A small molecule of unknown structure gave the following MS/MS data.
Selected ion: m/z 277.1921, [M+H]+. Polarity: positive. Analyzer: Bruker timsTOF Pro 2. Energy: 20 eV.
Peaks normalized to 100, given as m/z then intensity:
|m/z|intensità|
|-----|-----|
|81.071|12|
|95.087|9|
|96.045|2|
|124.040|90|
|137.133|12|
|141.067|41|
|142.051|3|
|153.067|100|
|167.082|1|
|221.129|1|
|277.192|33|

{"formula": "C16H24N2O2", "smiles": "C1(C(C)C)N(C(=O)c2coc(CC)n2)CC12CCCC2"}
